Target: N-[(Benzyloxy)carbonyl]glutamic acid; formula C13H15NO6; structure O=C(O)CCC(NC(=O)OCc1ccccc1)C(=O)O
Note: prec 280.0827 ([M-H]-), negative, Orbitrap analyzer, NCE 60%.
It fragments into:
41.998 (999), 128.034 (206), 85.029 (142), 59.013 (93), 101.023 (77), 82.029 (33)
